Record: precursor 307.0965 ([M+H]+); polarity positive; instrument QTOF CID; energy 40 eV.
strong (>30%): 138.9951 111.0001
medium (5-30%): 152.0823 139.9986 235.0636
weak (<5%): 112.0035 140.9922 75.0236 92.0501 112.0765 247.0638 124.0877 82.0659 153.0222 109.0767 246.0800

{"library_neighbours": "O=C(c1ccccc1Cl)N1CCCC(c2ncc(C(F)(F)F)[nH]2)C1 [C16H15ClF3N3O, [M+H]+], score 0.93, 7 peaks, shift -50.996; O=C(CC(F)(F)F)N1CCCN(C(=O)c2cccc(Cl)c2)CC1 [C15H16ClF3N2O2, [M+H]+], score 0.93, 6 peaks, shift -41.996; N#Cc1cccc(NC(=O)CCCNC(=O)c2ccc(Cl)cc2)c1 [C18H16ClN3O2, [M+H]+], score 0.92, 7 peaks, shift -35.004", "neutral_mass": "306.0884", "candidate_formulas": "C9H18ClF3N4S (-0.2 ppm), C11H16ClFN4O3 (-0.9 ppm), C14H15ClN4O2 (+2.8 ppm), C16H15FO5 (-3.7 ppm), C11H21ClF2O3S (+7.9 ppm); 62 CHNOPSFCl formulas within 10 ppm", "formula": "C14H15ClN4O2", "smiles": "c1(C2CCCN(C(=O)c3cccc(Cl)c3)C2)nnc(N)o1"}
